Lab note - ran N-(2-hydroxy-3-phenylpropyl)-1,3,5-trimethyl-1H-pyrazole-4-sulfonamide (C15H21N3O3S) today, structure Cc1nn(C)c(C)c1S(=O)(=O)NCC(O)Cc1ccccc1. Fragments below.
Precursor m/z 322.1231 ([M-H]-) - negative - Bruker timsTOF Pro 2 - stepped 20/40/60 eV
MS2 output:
77.9659 3
91.0557 5
109.0775 68
173.0395 69
174.0334 2
188.0502 19
212.0505 29
230.0606 100
304.1130 72
322.1240 52
